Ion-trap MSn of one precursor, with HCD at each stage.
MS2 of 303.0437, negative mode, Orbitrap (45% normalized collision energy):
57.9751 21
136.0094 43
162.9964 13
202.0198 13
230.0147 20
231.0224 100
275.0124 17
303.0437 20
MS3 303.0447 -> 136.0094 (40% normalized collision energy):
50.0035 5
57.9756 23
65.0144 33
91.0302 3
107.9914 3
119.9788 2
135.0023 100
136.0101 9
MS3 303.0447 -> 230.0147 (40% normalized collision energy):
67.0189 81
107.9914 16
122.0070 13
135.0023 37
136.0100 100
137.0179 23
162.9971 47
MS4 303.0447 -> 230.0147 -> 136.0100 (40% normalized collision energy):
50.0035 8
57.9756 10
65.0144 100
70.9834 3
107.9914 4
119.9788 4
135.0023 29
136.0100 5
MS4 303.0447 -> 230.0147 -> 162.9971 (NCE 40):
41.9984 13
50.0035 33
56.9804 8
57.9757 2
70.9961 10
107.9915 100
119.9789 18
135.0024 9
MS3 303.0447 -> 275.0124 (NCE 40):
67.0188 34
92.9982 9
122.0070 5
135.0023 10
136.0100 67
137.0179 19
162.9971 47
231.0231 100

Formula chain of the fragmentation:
C14H11N2O4S- -(C8H7O4)-> C6H4N2S-
C14H11N2O4S- -(C3H5O2)-> C11H6N2O2S- -(C5H2O2)-> C6H4N2S-
C14H11N2O4S- -(C3H5O2)-> C11H6N2O2S- -(C4H3O)-> C7H3N2OS-
C14H11N2O4S- -(C2H4)-> C12H7N2O4S-
Adduct: [M-H]-
Formula: C14H12N2O4S
Smiles: CCOC(=O)c1sc(NC(=O)c2ccco2)c(C#N)c1C
